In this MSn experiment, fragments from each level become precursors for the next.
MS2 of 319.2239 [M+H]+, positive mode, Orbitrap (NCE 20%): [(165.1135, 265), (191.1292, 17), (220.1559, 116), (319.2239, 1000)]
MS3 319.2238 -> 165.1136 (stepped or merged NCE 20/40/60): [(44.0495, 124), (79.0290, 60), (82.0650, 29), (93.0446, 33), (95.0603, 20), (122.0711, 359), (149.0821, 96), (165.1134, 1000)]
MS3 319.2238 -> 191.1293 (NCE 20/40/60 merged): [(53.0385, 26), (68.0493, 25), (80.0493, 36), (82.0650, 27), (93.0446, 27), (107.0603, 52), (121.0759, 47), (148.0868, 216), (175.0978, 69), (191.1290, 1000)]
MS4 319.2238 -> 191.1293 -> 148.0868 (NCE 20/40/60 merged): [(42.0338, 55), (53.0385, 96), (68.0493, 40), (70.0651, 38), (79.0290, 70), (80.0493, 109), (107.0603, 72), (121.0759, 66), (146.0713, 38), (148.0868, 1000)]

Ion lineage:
C16H27N6O+ -(C8H14N2O)-> C8H13N4+
C16H27N6O+ -(C6H12N2O)-> C10H15N4+ -(C2H5N)-> C8H10N3+
1. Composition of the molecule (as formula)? C16H26N6O
2. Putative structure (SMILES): N1(CC(=O)N2CCCC2)CCN(c2ccc(N(C)C)nn2)CC1
